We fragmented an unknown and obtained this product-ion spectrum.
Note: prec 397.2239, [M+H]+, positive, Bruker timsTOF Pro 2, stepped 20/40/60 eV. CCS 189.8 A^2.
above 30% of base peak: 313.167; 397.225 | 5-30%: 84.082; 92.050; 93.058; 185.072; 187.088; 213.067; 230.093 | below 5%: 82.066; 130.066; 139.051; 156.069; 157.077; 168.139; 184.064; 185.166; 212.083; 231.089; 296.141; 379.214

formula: C22H28N4O3
smiles: CC(C)CC(=O)N1CCC(NC(=O)c2ncccc2OCc2ccncc2)CC1
name: N-[1-(3-methylbutanoyl)piperidin-4-yl]-3-[(pyridin-4-yl)methoxy]pyridine-2-carboxamide
